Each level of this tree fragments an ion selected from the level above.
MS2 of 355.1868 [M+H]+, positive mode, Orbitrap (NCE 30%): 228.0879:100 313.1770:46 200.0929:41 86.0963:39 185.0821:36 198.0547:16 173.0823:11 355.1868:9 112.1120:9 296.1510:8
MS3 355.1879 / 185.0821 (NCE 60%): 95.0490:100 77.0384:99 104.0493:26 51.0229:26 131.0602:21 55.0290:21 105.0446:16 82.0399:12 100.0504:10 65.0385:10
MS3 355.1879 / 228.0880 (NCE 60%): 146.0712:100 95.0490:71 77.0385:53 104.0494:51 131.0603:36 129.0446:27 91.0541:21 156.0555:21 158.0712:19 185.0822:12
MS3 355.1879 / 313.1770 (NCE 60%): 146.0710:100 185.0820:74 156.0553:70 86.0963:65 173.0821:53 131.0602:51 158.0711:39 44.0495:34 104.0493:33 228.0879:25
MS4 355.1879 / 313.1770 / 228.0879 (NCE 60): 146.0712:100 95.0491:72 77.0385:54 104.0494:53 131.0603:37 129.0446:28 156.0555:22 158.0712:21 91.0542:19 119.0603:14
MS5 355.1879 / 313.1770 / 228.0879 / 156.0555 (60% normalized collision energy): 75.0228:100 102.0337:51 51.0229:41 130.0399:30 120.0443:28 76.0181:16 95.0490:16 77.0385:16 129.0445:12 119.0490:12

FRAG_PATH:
C18H23N6O2+, minus C7H13NO gives C11H10N5O+
C18H23N6O2+, minus C2H2O gives C16H21N6O+, minus C5H11N gives C11H10N5O+, minus C2H4N2O gives C9H6N3+
Write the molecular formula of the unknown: C18H22N6O2. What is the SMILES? CC(=O)NC(CC(C)C)c1nc(Cc2nncn2-c2ccccc2)no1.
